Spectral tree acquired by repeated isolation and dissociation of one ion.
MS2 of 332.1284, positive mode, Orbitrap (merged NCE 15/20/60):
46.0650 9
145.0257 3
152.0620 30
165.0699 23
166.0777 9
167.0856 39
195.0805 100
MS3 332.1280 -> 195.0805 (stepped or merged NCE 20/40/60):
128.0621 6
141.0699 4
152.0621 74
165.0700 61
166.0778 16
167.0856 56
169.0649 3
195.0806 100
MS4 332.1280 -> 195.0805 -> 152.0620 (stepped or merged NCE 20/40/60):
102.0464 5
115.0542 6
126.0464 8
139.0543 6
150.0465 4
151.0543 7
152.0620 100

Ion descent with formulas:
C21H18NO3+ -(C7H7NO2)-> C14H11O+ -(C2H3O)-> C12H8+
ADDUCT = [M+H]+
FORMULA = C21H17NO3
CLASS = Benzoic acids and derivatives
SMILES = CC(=CC(=O)Nc1ccccc1C(=O)O)c1ccc2ccccc2c1
